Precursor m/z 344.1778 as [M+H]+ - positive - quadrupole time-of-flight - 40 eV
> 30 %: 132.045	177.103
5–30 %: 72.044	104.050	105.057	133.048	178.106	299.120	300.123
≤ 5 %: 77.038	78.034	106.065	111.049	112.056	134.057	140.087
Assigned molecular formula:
C19H22FN3O2
Which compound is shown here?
4-({[ethyl(4-fluorophenyl)carbamoyl]methyl}amino)-N,N-dimethylbenzamide
Elucidated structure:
CCN(C(=O)CNc1ccc(C(=O)N(C)C)cc1)c1ccc(F)cc1
